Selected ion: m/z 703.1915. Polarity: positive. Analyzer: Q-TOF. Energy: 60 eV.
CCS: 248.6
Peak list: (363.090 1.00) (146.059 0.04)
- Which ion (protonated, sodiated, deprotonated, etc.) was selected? [2M+Na]+
- What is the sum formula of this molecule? C14H17FN4O3S
- Note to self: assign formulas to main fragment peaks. 363.090 C14H17FN4NaO3S+
